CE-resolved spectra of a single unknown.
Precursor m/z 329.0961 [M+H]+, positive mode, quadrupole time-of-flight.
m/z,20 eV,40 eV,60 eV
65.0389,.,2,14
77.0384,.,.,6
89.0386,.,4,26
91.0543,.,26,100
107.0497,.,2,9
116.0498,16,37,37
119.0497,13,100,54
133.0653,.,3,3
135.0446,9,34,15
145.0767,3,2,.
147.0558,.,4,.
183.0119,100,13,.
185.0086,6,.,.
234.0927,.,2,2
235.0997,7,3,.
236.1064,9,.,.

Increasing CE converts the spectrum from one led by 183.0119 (C8H7O3S+) to one led by 91.0543 (C7H7+).
FRAGMENTS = 183.0119 C8H7O3S+, 119.0497 C8H7O+, 116.0498 C8H6N+, 91.0543 C7H7+, 89.0386 C7H5+, 65.0389 C5H5+
FORMULA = C17H16N2O3S
SMILES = CN(Cc1cccc(C#N)c1)S(=O)(=O)c1ccc2c(c1)CCO2
